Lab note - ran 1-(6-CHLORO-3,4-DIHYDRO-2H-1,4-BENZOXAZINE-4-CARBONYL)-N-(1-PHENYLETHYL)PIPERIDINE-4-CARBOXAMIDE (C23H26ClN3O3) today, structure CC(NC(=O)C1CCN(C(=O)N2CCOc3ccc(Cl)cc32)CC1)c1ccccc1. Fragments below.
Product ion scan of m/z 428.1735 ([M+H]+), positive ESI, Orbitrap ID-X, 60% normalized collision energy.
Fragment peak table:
high [over 30%]: [112.0753,105.0695,84.0804]
mid [5 to 30%]: [67.0539,56.0493]
low [up to 5%]: [168.0208,110.0597,103.0539,94.0648,79.0539,69.0695]
